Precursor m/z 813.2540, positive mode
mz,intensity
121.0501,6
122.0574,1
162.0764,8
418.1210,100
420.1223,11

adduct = [2M+Na]+
formula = C18H22FN3O4S
rdbe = 9
smiles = COC1CC(C(=O)N2CCCC2)N(S(=O)(=O)Cc2cc(C#N)ccc2F)C1
instrument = Bruker timsTOF Pro 2
collision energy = 60 eV
ccs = 268.4
